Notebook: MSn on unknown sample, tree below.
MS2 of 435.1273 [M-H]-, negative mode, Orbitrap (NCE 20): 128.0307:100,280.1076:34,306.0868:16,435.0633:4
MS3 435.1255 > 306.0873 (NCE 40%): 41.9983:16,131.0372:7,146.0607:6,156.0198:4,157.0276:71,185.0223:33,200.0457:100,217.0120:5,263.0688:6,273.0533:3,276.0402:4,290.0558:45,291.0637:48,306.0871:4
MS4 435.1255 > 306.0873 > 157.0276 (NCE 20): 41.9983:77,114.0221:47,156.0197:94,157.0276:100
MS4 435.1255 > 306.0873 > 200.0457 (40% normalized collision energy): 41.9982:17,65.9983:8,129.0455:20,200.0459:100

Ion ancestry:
C23H17F2N4O3- -(C6H5F2N)-> C17H12N3O3- -(C7H6O)-> C10H6N3O2-
1. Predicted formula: C23H18F2N4O3
2. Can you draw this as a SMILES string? COc1ccc(-n2c(C)nc3ccc(NC(=O)Nc4cc(F)ccc4F)cc3c2=O)cc1
